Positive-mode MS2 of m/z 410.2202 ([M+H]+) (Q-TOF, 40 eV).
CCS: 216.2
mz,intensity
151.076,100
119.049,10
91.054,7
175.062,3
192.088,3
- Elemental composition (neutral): C22H27N5O3
- Give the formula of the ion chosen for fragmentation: C22H28N5O3+
- List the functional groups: amide; methoxy; benzene ring; pyrimidine
- In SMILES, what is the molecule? COc1cc(C(C)NC(=O)c2nc3nc(C)cc(C)n3n2)ccc1OC1CCCC1
